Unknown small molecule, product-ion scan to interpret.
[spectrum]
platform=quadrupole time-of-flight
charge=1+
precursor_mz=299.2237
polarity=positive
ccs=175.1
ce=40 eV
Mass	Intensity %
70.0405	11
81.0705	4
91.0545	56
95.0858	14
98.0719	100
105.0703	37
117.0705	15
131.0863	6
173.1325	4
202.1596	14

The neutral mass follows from [M+H]+ as 299.2237 - 1.0073 = 298.2164 Da.
Only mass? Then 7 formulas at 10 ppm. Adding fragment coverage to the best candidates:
C15H27FN4O -1.6 ppm, 85%
C18H26N4 +2.3 ppm, 100%
C8H24F2N10 +3.6 ppm, 9%
C15H30N4S -9.0 ppm, 85%
Scoring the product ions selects C18H26N4 (mass error +2.3 ppm, RDBE 8).
MS2 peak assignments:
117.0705 C9H9+, loss of C9H18N4
105.0703 C8H9+, loss of C10H18N4
98.0719 C4H8N3+, loss of C14H19N
95.0858 C7H11+, loss of C11H16N4
91.0545 C7H7+, loss of C11H20N4
Assign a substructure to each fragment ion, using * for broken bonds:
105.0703 *C(*)(C)c1ccccc1
98.0719 *c1nncn1CC
95.0858 *C1CCC(*)(C)CC1
The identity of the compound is CCn1cnnc1CNC1CCC(C)(c2ccccc2)CC1, formula C18H26N4.
